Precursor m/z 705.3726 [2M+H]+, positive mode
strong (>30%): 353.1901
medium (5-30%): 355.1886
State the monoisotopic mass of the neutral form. 352.1821. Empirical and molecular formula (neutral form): C18H28N2O3S. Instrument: Bruker timsTOF Pro 2. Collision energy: 20 eV. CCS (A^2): 266.8.
